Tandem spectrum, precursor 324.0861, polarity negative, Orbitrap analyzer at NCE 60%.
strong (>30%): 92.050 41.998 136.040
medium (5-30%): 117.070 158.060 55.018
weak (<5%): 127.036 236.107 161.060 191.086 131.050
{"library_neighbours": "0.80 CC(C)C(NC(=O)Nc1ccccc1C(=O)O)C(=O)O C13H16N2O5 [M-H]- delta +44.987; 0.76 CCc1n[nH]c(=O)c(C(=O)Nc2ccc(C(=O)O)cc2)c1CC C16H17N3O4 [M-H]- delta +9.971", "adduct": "[M-H]-", "formula": "C18H15NO5", "fragments": "236.107 C16H14NO-, 161.060 C10H9O2-, 158.060 C10H8NO-, 136.040 C7H6NO2-, 117.070 C9H9-, 92.050 C6H6N-, 55.018 C3H3O-, 41.998 CNO-", "diagnostic_ions": "41.998 = cyanate", "groups": "carboxylic acid, lactone, amide, benzene ring", "smiles": "CC1(C(=O)Nc2ccccc2C(=O)O)Cc2ccccc2C(=O)O1"}
